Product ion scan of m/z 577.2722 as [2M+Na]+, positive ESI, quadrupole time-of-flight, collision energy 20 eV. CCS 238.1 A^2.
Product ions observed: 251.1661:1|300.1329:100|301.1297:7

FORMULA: C14H19N3O3
FRAGMENTS: 300.1329 C14H19N3NaO3+
